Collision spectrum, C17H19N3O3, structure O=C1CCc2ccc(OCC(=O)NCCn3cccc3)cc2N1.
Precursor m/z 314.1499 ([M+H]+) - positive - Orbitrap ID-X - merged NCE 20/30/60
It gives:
44.0494(9%) <C2H6N+>|57.0570(3%) <C3H7N+>
68.0492(6%) <C4H6N+>|72.0441(3%) <C3H6NO+>
80.0492(7%) <C5H6N+>|85.0519(79%) <C4H7NO+>
106.0649(10%) <C7H8N+>|118.0648(5%) <C8H8N+>
123.0916(9%) <C7H11N2+>|134.0838(4%) <C8H10N2+>
135.0678(9%) <C8H9NO+>|148.0755(6%) <C9H10NO+>
164.0706(5%) <C9H10NO2+>|176.0707(28%) <C10H10NO2+>
204.0659(3%) <C11H10NO3+>|247.1079(100%) <C13H15N2O3+>
296.1398(16%) <C17H18N3O2+>|297.1240(12%) <C17H17N2O3+>
314.1501(36%) <C17H20N3O3+>
